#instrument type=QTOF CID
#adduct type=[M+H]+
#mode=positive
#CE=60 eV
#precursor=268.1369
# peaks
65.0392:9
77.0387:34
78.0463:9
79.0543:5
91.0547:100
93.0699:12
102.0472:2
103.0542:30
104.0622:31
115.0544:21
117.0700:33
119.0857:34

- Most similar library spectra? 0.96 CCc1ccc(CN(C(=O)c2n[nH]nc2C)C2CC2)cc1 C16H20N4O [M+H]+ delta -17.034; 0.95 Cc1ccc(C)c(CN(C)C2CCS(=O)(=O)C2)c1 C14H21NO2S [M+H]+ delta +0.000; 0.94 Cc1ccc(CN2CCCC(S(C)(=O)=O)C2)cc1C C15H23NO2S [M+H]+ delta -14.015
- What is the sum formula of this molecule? C14H21NO2S
- Which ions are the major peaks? 119.0857 C9H11+; 91.0547 C7H7+; 77.0387 C6H5+
- How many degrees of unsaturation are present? 5
- Proposed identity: 4-[1-(3-methylphenyl)ethyl]-1lambda6,4-thiazepane-1,1-dione
- Tentative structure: Cc1cccc(C(C)N2CCCS(=O)(=O)CC2)c1
